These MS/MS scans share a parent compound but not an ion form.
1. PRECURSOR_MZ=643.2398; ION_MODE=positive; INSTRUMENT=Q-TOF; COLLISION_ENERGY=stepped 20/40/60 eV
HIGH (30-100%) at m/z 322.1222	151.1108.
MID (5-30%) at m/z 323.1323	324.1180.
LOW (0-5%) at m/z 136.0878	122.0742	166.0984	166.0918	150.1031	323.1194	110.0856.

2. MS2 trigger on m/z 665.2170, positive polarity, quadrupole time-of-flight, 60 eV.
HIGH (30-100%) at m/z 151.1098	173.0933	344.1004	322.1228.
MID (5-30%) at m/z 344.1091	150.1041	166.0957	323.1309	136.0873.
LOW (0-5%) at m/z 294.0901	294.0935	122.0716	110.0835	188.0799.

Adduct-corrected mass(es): 321.1163 from 643.2398 as [2M+H]+; 321.1139 from 665.2170 as [2M+Na]+.
What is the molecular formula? C15H19N3O3S
Which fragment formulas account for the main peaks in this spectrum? from the [2M+Na]+ precursor, 150.1041 C8H12N3+, 136.0873 C7H10N3+, 122.0716 C6H8N3+
Please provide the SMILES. COc1cccc(S(=O)(=O)Cc2nnc(C3CCC3)n2C)c1
What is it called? 3-cyclobutyl-5-[(3-methoxybenzenesulfonyl)methyl]-4-methyl-4H-1,2,4-triazole
